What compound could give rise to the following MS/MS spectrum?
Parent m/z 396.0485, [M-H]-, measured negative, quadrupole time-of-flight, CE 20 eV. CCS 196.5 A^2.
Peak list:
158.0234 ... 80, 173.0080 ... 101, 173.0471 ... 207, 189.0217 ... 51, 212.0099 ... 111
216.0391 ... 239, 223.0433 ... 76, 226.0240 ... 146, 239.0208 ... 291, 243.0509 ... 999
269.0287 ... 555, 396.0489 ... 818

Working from [M-H]-: M = 396.0485 + 1.0073 = 397.0558 Da.
With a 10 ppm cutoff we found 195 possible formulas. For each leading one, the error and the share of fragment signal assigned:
C11H8F5N7O4 0.0 ppm, 100%
C15H12FN3O9 0.0 ppm, 100%
C19H7N7O4 -0.4 ppm, 100%
C19H15N3O3S2 +0.7 ppm, 100%
C16H11ClF3N5O2 +1.1 ppm, 100%
No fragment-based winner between C16H11ClF3N5O2 and C19H7N7O4; C16H11ClF3N5O2 is assigned (+1.1 ppm, RDBE 12).
Working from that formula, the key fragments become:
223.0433 C9H5F2N4O-, loss of C7H5ClFNO
173.0471 C8H5N4O-, loss of C8H5ClF3NO
Portions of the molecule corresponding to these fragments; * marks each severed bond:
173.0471 *c1cnn(-c2ccc(OC)nn2)c1*
The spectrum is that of N-(3-chlorophenyl)-1-(6-methoxypyridazin-3-yl)-5-(trifluoromethyl)-1H-pyrazole-4-carboxamide, C16H11ClF3N5O2, SMILES COc1ccc(-n2ncc(C(=O)Nc3cccc(Cl)c3)c2C(F)(F)F)nn1.
